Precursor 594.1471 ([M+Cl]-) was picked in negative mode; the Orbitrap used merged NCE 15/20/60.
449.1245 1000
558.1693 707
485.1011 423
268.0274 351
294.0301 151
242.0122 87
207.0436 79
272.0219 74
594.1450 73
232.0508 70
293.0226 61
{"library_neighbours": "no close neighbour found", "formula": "C30H27ClFN5O3", "groups": "secondary amine, aniline nitrogen, benzene ring, morpholine, pyrimidine, aryl fluoride, aryl chloride", "smiles": "CC#CC(=NOCC1COCCN1)c1ccc2ncnc(Nc3ccc(OCc4cccc(F)c4)c(Cl)c3)c2c1", "name": "Epertinib"}
